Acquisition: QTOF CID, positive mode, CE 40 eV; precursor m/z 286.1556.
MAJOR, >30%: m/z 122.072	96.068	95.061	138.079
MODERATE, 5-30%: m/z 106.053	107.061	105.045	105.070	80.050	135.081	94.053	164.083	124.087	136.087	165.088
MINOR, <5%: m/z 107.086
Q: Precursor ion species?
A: [M+H]+
Q: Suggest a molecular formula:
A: C16H19N3O2
Q: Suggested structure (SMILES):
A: Cc1cccc(C)c1OCC(=O)N1CCc2[nH]ncc2C1
